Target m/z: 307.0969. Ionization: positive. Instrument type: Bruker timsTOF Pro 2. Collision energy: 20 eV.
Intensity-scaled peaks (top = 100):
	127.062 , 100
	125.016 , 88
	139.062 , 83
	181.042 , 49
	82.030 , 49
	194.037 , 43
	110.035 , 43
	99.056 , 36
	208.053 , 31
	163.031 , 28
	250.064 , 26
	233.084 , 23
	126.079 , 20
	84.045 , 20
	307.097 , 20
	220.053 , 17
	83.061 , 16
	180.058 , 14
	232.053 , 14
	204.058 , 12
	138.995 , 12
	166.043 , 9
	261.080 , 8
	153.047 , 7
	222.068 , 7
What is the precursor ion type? [M+H]+. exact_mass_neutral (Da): 306.0884. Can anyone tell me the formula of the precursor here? C14H16ClN4O2+. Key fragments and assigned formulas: 181.042 C10H10ClO+; 139.062 C5H7N4O+; 127.062 C4H7N4O+; 125.016 C7H6Cl+; 82.030 C4H4NO+. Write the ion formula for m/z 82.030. C4H4NO+. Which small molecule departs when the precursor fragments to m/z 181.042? C4H6N4O. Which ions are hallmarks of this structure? 125.016 = chlorobenzyl. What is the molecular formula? C14H15ClN4O2. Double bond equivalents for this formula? 9. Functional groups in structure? amide, alcohol, benzene ring, pyrrolidine, aryl chloride. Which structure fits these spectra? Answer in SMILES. Cn1cc(C(=O)N2CCC(O)C2c2ccc(Cl)cc2)nn1.
